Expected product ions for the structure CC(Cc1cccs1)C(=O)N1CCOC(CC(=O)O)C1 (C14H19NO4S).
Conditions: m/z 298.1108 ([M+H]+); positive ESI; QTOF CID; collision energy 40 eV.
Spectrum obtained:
85.029[3](C4H5O2+)  86.061[10](C4H8NO+)  91.055[3]  97.011[100](C5H5S+)  100.076[2](C5H10NO+)  110.060[2](C6H8NO+)
125.043[40](C7H9S+)  128.071[8](C6H10NO2+)  146.081[3](C6H12NO3+)
CCS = 163.9
